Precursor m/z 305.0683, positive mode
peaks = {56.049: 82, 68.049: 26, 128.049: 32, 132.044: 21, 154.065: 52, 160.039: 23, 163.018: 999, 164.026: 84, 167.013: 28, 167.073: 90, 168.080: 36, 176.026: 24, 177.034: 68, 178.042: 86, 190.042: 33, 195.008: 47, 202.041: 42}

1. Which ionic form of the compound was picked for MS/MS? [M+H]+
2. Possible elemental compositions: C13H9FN4O4 (+0.8 ppm), C15H13ClN2O3 (-1.5 ppm), C13H17FO3S2 (+2.3 ppm), C16H8N4O3 (+4.5 ppm); 31 CHNOPSFCl formulas within 5 ppm
3. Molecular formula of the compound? C15H13ClN2O3
4. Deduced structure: O=C(O)CN(C(=O)c1ccnc2cc(Cl)ccc12)C1CC1
5. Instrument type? Orbitrap ID-X
6. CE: 60% (normalized)
